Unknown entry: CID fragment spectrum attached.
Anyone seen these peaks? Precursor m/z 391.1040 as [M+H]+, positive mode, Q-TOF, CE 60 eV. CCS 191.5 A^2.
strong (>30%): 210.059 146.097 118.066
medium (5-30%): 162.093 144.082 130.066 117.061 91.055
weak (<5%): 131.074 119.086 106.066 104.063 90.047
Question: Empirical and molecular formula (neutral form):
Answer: C18H16F2N4O2S
Question: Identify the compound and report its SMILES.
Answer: O=S1(=O)CCCN1c1ccc(CNc2ncnc3cc(F)c(F)cc23)cc1
